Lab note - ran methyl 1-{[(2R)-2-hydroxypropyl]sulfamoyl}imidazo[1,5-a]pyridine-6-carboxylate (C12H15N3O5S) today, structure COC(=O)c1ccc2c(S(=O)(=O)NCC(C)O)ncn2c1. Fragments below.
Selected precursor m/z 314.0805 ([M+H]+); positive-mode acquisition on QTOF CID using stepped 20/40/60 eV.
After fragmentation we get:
large (> 30 %): [136.0401 164.0347 175.0509 [C9H7N2O2+] 239.0130 [C9H7N2O4S+]]
medium (5–30 %): [120.0450 148.0399 177.0660 [C9H9N2O2+] 314.0813 [C12H16N3O5S+]]
